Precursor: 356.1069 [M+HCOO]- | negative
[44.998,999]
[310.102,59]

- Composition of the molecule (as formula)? C17H17N3OS
- What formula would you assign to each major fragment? 310.102 C17H16N3OS-
- Groups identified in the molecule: amide, benzene ring, thiophene, pyrazole
- Structure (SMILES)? c1cc(CCNC(=O)c2ccsc2)ccc1-c1ccnn1C
- Which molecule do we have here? N-{2-[4-(1-methyl-1H-pyrazol-5-yl)phenyl]ethyl}thiophene-3-carboxamide
- Instrument: Orbitrap ID-X
- Energy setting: NCE 20%
